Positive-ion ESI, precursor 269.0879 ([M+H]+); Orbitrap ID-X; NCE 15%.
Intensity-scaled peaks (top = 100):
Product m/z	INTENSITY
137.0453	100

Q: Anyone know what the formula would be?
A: C10H12N4O5
Q: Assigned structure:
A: c12ncn(C3OC(CO)C(O)C3O)c1[nH]cnc2=O
Q: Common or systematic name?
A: inosine
Q: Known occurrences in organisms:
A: Homo sapiens, Fritillaria thunbergii, Escherichia coli, among others
